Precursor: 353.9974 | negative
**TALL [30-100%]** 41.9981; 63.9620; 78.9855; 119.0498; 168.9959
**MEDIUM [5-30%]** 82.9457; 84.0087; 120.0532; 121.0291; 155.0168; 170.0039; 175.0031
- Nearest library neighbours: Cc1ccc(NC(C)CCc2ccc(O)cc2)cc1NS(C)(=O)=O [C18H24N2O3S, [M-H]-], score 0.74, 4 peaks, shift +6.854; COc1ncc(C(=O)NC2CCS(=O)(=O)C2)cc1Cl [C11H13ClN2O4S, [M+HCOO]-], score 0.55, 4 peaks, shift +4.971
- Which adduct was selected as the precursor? [M-H]-
- Candidate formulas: C12H15Cl2NO5S (-0.3 ppm), C11H13Cl2FN3O3P (-2.5 ppm), C14H8F2NO6P (-3.0 ppm), C8H13ClF2NO8P (+3.2 ppm), C13H11Cl2N5OS (-4.1 ppm); 62 CHNOPSFCl formulas within 5 ppm
- Formula: C12H15Cl2NO5S
- Molecular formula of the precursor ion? C12H14Cl2NO5S-
- Structure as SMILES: CS(=O)(=O)c1ccc(C(O)C(CO)NC(=O)C(Cl)Cl)cc1
- Proper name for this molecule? thiamphenicol
- Instrument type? Orbitrap ID-X
- Energy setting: 60% (normalized)
